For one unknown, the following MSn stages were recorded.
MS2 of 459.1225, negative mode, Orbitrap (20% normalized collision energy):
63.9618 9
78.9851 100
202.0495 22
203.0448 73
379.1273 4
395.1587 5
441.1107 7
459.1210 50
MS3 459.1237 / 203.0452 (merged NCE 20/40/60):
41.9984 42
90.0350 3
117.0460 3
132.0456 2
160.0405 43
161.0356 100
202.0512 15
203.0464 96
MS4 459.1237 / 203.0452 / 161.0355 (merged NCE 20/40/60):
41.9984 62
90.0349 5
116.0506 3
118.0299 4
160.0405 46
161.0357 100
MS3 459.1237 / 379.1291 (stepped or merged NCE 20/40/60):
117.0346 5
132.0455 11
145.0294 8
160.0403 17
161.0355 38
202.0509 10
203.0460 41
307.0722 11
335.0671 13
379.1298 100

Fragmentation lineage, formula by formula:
C22H23N2O7S-, minus C12H16O4S gives C10H7N2O3-, minus C2H2O gives C8H5N2O2-
C22H23N2O7S-, minus CH4O2S gives C21H19N2O5-
adduct	[M-H]-
formula	C22H24N2O7S
class	Isoindolines
smiles	CCOc1cc(C(CS(C)(=O)=O)N2C(=O)c3cccc(NC(C)=O)c3C2=O)ccc1OC
name	Apremilast
